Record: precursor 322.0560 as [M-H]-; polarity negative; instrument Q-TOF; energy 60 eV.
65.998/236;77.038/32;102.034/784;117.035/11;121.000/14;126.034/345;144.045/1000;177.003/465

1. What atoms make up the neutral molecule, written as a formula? C13H8F3N5O2
2. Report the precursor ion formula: C13H7F3N5O2-
3. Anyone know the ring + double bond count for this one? 11
4. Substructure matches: amide; benzene ring; trifluoromethyl
5. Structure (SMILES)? O=C(Nc1nnc(C(F)(F)F)[nH]1)c1cc(-c2ccccc2)on1
